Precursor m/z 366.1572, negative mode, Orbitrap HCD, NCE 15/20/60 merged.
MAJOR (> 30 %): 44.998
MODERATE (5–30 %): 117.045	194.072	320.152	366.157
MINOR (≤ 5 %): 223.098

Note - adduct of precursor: [M+HCOO]-
Neutral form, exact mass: 321.1590
Which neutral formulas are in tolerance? C18H19N5O (+0.1 ppm), C18H27NS2 (+1.6 ppm), C13H19F4N5 (+4.2 ppm), C17H23NO5 (+4.3 ppm); 13 CHNOPSFCl formulas within 5 ppm
Formula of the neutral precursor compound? C18H19N5O
Formula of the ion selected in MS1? C19H20N5O3-
Enter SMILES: n1(-c2ccc(CNC(=O)NC3CCC3)cn2)cnc2ccccc21
Which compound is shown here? 1-{[6-(1H-1,3-benzodiazol-1-yl)pyridin-3-yl]methyl}-3-cyclobutylurea
